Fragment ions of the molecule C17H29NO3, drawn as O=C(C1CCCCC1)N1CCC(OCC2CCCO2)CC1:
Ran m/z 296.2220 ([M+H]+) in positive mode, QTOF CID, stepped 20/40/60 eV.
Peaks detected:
strong (>30%): 84.082 194.155 296.223
medium (5-30%): 83.087 186.150
